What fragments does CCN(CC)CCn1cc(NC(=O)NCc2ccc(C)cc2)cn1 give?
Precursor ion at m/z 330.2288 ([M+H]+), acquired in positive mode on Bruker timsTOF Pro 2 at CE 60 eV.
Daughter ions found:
strong (>30%): 100.1125 72.0812
medium (5-30%): 105.0700
weak (<5%): 86.0969
CCS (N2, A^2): 191.7
